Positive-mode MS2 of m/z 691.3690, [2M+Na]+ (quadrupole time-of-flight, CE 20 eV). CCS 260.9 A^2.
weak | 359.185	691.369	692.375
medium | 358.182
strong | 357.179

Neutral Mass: 334.1893
Formula: C18H26N2O4
Fragments: 357.179 C18H26N2NaO4+
